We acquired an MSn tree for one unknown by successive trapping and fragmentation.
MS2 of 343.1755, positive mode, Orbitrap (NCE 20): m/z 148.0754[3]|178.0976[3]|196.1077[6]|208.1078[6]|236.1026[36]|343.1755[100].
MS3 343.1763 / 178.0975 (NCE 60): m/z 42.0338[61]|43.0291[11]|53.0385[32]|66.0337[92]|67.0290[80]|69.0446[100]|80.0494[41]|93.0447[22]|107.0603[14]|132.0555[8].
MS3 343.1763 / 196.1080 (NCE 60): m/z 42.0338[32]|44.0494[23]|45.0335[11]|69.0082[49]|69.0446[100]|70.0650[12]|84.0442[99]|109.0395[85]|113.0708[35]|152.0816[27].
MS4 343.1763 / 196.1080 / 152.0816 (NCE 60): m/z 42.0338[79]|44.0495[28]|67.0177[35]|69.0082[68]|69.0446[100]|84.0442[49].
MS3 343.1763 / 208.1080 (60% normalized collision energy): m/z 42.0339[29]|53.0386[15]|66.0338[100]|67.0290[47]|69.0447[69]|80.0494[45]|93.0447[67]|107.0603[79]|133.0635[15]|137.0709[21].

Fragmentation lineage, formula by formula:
C18H23N4O3+, minus C9H11NO2 gives C9H12N3O+
C18H23N4O3+, minus C9H9NO gives C9H14N3O2+, minus C2H4O gives C7H10N3O+
C18H23N4O3+, minus C8H9NO gives C10H14N3O2+
Question: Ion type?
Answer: [M+H]+
Question: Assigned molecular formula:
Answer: C18H22N4O3
Question: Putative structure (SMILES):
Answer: O=C(Cn1c(N2CCOCC2)nc(C)cc1=O)N(C)c1ccccc1
Question: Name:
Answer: N-METHYL-2-[4-METHYL-2-(MORPHOLIN-4-YL)-6-OXO-1,6-DIHYDROPYRIMIDIN-1-YL]-N-PHENYLACETAMIDE
